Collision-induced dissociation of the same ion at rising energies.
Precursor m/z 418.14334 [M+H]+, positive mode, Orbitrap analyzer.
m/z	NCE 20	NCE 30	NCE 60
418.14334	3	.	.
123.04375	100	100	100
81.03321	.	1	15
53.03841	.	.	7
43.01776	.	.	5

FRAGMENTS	123.04375 C7H7O2+, 81.03321 C5H5O+
FORMULA	C20H23N3O5S
SMILES	Cc1cc(C(=O)N2CCN(S(=O)(=O)c3ccc4c(c3)C(=O)NCC4)CC2)c(C)o1
